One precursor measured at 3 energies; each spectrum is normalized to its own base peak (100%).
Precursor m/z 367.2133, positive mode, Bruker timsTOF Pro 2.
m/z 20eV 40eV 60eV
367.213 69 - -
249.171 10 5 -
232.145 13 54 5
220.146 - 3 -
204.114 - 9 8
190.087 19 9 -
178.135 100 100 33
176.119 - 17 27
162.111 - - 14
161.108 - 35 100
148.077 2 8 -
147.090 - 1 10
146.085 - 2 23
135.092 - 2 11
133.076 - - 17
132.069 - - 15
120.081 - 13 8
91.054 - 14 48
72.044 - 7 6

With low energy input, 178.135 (C10H16N3+) is the prominent product ion; with high energy input, 161.108 (C10H13N2+) is.
{"adduct": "[M+H]+", "fragments": "249.171 C13H21N4O+; 232.145 C13H18N3O+; 190.087 C11H12NO2+; 178.135 C10H16N3+; 176.119 C10H14N3+; 161.108 C10H13N2+; 146.085 C9H10N2+; 135.092 C8H11N2+", "formula": "C21H26N4O2", "smiles": "Cc1ccnc(C2CCN(C(=O)CCNC(=O)Cc3ccccc3)CC2)n1"}
